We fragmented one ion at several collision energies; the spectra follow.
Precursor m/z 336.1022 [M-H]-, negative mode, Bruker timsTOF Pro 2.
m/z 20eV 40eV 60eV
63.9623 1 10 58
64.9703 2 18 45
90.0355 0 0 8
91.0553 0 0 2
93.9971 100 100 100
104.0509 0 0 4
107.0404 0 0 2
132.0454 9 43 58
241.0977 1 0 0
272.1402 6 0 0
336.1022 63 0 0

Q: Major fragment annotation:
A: 132.0454 C8H6NO-, 93.9971 CH4NO2S-, 64.9703 HO2S-, 63.9623 O2S-
Q: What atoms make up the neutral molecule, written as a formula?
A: C15H19N3O4S
Q: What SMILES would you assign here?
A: CNS(=O)(=O)C1CCCN(C(=O)c2cc3nc(C)ccc3o2)C1
